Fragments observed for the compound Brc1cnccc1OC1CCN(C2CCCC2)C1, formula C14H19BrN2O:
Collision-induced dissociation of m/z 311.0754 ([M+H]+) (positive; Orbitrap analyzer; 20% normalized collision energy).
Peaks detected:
LARGE [above 30% of base peak]: 311.076
MEDIUM [5-30%]: 70.065 / 243.013
